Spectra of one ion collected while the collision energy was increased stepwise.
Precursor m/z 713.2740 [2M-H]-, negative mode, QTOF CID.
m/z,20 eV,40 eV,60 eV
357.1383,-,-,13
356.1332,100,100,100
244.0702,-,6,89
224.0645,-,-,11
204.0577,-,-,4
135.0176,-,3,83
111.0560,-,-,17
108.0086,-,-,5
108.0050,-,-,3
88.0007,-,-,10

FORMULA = C15H18F3N5O2
SMILES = CCn1cc(OC2CCCC2NC(=O)c2[nH]ncc2C(F)(F)F)cn1
